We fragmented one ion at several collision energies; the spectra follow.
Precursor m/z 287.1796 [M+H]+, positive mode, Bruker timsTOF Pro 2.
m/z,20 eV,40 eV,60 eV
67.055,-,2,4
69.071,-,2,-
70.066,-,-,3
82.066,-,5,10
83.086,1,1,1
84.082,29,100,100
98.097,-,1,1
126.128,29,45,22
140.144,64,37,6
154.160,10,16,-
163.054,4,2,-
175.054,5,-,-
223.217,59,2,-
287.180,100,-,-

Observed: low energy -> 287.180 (C14H27N2O2S+) base peak; high energy -> 84.082 (C5H10N+) base peak.
1. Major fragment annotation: 140.144 C9H18N+, 126.128 C8H16N+, 84.082 C5H10N+
2. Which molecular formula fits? C14H26N2O2S
3. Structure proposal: CC(C)(C#N)CS(=O)(=O)N1CCCC(C(C)(C)C)C1
